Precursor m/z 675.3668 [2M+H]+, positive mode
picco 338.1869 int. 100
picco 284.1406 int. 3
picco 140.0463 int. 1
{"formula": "C20H23N3O2", "smiles": "O=C(c1cnc(OCC2CC2)cn1)N1CCCC1Cc1ccccc1", "instrument": "Bruker timsTOF Pro 2", "collision_energy": "20 eV", "ccs": "261.3"}
